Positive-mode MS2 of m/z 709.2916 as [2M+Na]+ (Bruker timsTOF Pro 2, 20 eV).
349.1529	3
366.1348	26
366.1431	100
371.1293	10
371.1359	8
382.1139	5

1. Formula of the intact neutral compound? C16H20F3N3O2
2. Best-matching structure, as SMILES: CN(C)c1ccc(C(F)(F)F)cc1NC(=O)C1CCCCC(=O)N1
